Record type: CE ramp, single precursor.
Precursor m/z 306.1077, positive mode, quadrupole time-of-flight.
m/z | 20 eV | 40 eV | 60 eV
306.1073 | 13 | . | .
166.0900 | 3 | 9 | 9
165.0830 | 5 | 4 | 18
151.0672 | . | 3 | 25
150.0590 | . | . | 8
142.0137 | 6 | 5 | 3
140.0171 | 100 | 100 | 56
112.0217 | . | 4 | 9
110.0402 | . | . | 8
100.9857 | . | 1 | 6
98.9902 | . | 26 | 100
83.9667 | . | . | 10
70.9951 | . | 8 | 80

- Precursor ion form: [M+H]+
- Which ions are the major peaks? 165.0830 C9H10FN2+, 151.0672 C8H8FN2+, 140.0171 C6H6NOS+
- Formula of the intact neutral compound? C15H16FN3OS
- Annotation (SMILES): Cc1nc(C(=O)N2CCN(C)c3ccc(F)cc32)c(C)s1
